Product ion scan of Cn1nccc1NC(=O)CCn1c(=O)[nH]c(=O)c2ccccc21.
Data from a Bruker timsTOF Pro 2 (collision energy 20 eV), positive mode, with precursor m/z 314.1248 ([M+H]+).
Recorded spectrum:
- S (over 30%): 175.0509 [C9H7N2O2+]; 217.0613 [C11H9N2O3+]; 314.1254 [C15H16N5O3+]
- M (5 to 30%): 98.0722 [C4H8N3+]; 152.0825 [C7H10N3O+]; 163.0509 [C8H7N2O2+]
- W (up to 5%): 132.0450
